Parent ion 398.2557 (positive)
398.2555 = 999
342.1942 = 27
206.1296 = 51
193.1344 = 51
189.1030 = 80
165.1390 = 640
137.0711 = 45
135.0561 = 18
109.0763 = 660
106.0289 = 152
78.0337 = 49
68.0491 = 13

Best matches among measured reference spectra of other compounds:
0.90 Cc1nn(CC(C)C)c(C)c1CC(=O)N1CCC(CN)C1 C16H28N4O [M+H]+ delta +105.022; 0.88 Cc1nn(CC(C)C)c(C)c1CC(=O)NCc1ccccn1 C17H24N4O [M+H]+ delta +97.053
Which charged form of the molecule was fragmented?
[M+H]+
What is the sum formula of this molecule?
C22H31N5O2
Name:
2-[3,5-dimethyl-1-(2-methylpropyl)-1H-pyrazol-4-yl]-N-[1-(pyridine-4-carbonyl)piperidin-4-yl]acetamide
Resolved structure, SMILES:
Cc1nn(CC(C)C)c(C)c1CC(=O)NC1CCN(C(=O)c2ccncc2)CC1
Instrument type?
Bruker timsTOF Pro 2
Energy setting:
stepped 20/40/60 eV
Collision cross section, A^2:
195.7
